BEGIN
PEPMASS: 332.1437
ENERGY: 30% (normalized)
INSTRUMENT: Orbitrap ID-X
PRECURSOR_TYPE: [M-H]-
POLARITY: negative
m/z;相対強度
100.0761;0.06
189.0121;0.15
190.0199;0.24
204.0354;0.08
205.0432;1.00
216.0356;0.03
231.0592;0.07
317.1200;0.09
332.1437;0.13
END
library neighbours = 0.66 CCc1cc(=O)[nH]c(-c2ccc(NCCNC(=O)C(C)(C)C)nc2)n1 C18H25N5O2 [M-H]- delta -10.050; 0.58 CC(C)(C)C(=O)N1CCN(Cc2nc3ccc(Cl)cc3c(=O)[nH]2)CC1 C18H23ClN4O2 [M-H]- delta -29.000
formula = C17H23N3O2S
fragments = 317.1200 C16H19N3O2S-, 205.0432 C10H9N2OS-, 204.0354 C10H8N2OS-, 190.0199 C9H6N2OS-, 189.0121 C9H5N2OS-
groups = amide, methoxy, thioether, benzene ring, imidazole
smiles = COc1ccc(-c2cnc(SCCNC(=O)C(C)(C)C)[nH]2)cc1
